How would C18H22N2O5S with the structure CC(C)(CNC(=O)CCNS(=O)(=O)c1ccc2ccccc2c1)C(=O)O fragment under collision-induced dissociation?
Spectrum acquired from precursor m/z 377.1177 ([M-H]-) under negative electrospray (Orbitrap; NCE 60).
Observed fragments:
strong (>30%): 142.0656 206.0276 [C10H8NO2S-]
medium (5-30%): 70.0292 [C3H4NO-] 116.0711 [C5H10NO2-] 58.0292 [C2H4NO-] 41.9980 [CNO-]
weak (<5%): 79.9806 [H2NO2S-] 87.0446 [C4H7O2-]
